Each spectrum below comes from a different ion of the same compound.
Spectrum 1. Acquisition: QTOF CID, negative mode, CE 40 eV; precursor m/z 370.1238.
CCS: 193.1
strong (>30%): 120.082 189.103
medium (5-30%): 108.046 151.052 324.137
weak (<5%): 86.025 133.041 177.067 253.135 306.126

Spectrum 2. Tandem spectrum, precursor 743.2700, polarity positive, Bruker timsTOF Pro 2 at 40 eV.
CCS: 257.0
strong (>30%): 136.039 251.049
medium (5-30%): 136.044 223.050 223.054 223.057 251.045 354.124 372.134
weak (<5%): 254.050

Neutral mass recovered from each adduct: 371.1311 from 370.1238 as [M-H]-, 371.1314 from 743.2700 as [2M+H]+.
{"formula": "C19H21N3O3S", "fragments": "from the [M-H]- precursor, 324.137 C18H18N3O3-; 189.103 C11H13N2O-; 151.052 C7H7N2O2-; 120.082 C8H10N-; 108.046 C6H6NO-", "smiles": "Cc1ccc(C(=O)N2CSCC2C(=O)Nc2ccc(C)c(C)c2)c(=O)[nH]1"}
